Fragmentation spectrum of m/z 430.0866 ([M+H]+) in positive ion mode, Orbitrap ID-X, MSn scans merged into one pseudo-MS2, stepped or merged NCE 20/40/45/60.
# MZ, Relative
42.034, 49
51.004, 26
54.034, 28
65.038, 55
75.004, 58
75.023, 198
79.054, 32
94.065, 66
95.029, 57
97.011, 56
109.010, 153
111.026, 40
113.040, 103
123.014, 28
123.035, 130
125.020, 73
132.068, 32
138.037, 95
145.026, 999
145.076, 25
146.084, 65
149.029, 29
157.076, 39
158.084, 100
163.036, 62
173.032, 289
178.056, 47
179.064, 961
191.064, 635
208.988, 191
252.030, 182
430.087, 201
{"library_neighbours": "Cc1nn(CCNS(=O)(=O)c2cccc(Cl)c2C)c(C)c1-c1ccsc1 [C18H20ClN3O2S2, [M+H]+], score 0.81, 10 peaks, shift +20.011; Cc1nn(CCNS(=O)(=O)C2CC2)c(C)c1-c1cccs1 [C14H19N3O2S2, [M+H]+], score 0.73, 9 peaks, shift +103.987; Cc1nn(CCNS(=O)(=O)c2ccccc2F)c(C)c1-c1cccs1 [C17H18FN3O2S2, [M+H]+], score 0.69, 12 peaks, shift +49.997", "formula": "C18H18F3N3O2S2", "smiles": "Cc1nn(CCNS(=O)(=O)c2cccc(C(F)(F)F)c2)c(C)c1-c1ccsc1"}
